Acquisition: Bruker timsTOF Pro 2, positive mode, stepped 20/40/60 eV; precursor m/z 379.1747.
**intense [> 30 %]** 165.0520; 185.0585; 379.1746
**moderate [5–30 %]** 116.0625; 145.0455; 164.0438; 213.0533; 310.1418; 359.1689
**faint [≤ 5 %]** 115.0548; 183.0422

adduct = [M+H]+
neutral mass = 378.1667
precursor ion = C19H22F3N4O+
fragments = 359.1689 C19H21F2N4O+, 310.1418 C17H19F3NO+, 213.0533 C11H8F3O+, 185.0585 C10H8F3+, 183.0422 C10H6F3+, 115.0548 C9H7+
neutral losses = FH (hydrogen fluoride) to 359.1689
formula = C19H21F3N4O
rdbe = 10
groups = amide; benzene ring; piperidine; trifluoromethyl
smiles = O=C(N1CCCC(Cn2cncn2)C1)C1(c2ccc(C(F)(F)F)cc2)CC1
